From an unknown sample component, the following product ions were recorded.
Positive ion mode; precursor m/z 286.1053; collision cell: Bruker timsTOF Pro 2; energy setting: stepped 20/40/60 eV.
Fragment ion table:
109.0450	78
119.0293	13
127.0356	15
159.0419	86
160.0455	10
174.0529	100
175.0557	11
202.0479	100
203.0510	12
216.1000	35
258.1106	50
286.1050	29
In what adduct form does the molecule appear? [M+H-H2O]+. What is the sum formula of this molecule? C14H16F3NO3. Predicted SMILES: Cc1ccc(C(F)(F)F)cc1NC(=O)CC(C)(C)C(=O)O.
